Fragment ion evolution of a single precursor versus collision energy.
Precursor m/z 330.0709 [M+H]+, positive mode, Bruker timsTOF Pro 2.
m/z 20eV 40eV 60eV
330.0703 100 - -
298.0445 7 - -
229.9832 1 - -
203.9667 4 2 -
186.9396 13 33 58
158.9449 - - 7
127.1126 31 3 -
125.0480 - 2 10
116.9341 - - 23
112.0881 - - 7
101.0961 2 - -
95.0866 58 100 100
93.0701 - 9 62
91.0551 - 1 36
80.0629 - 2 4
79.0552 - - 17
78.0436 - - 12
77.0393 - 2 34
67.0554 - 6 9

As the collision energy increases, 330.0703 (C14H21BrNO3+) gives way to 95.0866 (C7H11+) as the dominant ion.
Fragments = 186.9396 C6H4BrO2+; 127.1126 C8H15O+; 116.9341 C3H2Br+; 95.0866 C7H11+; 93.0701 C7H9+; 91.0551 C7H7+; 79.0552 C6H7+
Formula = C14H20BrNO3
Smiles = c1(C)oc(Br)cc1C(=O)NC1CC(C)(OC)C1(C)C
